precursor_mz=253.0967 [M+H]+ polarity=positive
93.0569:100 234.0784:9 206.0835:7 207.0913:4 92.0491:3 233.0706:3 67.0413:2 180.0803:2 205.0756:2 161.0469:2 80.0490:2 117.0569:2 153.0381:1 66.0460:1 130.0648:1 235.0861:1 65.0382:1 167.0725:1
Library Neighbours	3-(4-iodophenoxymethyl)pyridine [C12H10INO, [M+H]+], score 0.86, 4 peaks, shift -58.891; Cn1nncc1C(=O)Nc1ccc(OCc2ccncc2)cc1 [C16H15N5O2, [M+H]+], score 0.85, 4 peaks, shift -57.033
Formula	C15H12N2O2
Precursor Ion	C15H13N2O2+
Smiles	O=C(O)c1cc2ccccc2n1Cc1ccncc1
Instrument	Orbitrap ID-X
Collision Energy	NCE 60%
